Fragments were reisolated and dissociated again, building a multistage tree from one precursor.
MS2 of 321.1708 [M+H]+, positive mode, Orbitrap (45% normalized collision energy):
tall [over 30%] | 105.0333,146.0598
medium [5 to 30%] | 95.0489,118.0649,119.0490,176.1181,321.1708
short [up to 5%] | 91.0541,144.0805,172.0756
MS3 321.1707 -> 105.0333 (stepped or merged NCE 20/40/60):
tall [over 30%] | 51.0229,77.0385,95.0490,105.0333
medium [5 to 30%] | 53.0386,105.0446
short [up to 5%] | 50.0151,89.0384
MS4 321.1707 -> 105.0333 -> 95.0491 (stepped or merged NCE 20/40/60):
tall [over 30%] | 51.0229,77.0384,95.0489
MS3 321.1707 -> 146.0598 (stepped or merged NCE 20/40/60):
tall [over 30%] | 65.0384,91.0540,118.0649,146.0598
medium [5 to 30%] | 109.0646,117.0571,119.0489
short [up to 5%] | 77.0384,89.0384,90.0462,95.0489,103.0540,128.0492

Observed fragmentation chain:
C19H21N4O+ -(C10H13N3)-> C9H8NO+
{"formula": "C19H20N4O", "smiles": "CC(C)(C)c1cn2nc(C(=O)N3Cc4ccccc4C3)ccc2n1"}
